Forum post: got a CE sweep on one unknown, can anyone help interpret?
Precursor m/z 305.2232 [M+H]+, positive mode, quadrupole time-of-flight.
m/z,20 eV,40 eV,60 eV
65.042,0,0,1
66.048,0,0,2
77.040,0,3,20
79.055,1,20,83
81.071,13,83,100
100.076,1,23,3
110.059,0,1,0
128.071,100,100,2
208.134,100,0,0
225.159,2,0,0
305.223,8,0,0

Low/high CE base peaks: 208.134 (C12H18NO2+) / 81.071 (C6H9+).
Assigned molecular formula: C18H28N2O2
Connectivity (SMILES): CC(C(=O)NC1C=CCCC1)C(C)C(=O)NC1C=CCCC1
